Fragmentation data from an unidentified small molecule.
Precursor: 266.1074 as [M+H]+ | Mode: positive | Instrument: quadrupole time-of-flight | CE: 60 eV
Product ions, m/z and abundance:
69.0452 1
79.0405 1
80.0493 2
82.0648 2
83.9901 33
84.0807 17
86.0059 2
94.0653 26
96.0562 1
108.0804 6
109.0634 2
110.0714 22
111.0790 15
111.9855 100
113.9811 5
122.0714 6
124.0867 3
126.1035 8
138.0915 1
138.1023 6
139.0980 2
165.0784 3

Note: [M+H]+ assumed; M = 266.1074 - 1.0073 = 265.1001 Da.
Elemental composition C11H15N5OS (+1.5 ppm, RDBE 7), picked from 17 formulas within 10 ppm.
Observed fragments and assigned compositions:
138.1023 C7H12N3+, loss of C4H4N2OS
126.1035 C6H12N3+, loss of C5H4N2OS
124.0867 C6H10N3+, loss of C5H6N2OS
122.0714 C6H8N3+, loss of C5H8N2OS
111.9855 C4H2NOS+, loss of C7H14N4
110.0714 C5H8N3+, loss of C6H8N2OS
83.9901 C3H2NS+, loss of C8H14N4O
Observed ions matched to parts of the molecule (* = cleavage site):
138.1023 *Cc1nnc(C(C)C)n1C
126.1035 *c1nnc(C(C)C)n1C
124.0867 *c1nnc(C(C)C)n1C
122.0714 *c1nnc(C(C)C)n1C
Top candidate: N-{[4-methyl-5-(propan-2-yl)-4H-1,2,4-triazol-3-yl]methyl}-1,3-thiazole-4-carboxamide, C11H15N5OS, SMILES CC(C)c1nnc(CNC(=O)c2cscn2)n1C
